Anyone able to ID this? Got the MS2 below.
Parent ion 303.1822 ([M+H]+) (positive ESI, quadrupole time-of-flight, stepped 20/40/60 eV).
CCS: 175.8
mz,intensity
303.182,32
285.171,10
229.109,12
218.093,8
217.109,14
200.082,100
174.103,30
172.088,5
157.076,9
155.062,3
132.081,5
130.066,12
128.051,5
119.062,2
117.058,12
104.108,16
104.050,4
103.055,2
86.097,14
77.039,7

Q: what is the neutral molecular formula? C16H22N4O2
What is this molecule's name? 3-(2-hydroxy-3-methylbutyl)-1-(4-methyl-1-phenyl-1H-pyrazol-3-yl)urea
In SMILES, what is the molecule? Cc1cn(-c2ccccc2)nc1NC(=O)NCC(O)C(C)C
